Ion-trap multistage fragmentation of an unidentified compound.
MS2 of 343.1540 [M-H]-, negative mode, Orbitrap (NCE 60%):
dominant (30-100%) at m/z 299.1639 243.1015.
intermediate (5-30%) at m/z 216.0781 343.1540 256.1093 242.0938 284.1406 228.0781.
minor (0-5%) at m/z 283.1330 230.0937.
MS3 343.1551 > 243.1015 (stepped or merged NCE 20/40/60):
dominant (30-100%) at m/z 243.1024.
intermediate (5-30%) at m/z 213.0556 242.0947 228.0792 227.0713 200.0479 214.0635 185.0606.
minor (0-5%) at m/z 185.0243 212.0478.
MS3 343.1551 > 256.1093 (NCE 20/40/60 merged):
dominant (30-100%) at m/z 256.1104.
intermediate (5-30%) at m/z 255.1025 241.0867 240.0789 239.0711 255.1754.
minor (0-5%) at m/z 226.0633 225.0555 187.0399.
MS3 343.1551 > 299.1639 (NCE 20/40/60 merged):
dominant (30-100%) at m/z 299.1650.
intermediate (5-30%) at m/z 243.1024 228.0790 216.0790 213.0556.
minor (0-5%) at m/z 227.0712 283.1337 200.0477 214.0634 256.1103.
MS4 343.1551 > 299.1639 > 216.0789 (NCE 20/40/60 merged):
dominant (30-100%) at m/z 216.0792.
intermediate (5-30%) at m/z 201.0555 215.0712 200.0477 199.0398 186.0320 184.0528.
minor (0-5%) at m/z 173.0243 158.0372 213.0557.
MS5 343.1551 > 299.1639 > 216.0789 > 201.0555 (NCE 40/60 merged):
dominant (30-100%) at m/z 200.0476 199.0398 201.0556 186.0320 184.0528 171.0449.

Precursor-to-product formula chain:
C20H23O5- -(C5H8O2)-> C15H15O3-
C20H23O5- -(C4H7O2)-> C16H16O3-
C20H23O5- -(CO2)-> C19H23O3- -(C6H11)-> C13H12O3- -(CH3)-> C12H9O3-
Which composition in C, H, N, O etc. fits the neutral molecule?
C20H24O5
State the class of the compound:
Terpene lactones
Exam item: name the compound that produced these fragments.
Galdosol
Proposed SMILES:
CC(C)c1cc2c(c(O)c1O)C13CCCC(C)(C)C1C(OC3=O)C2=O
